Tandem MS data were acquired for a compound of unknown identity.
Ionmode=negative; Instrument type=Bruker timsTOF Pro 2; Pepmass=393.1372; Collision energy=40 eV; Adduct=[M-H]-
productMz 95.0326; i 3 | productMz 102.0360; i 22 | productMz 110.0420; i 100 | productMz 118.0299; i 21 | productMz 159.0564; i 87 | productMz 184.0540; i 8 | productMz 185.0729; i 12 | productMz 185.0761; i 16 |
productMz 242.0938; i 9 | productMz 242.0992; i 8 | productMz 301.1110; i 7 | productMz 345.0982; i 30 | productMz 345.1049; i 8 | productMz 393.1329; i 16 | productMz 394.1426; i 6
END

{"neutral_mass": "394.1441", "precursor_ion": "C21H18FN4O3-", "formula": "C21H19FN4O3", "rdbe": "14", "smiles": "Cc1nnc(-c2cccc(C(=O)NC3CCCN(c4ccccc4F)C3=O)c2)o1", "name": "N-[1-(2-fluorophenyl)-2-oxopiperidin-3-yl]-3-(5-methyl-1,3,4-oxadiazol-2-yl)benzamide"}
